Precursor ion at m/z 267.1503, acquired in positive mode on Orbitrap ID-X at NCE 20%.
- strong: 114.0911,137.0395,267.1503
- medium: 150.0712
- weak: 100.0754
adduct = [M+H]+
formula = C14H19FN2O2
smiles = Cc1cc(C(=O)NCC2CN(C)CCO2)ccc1F
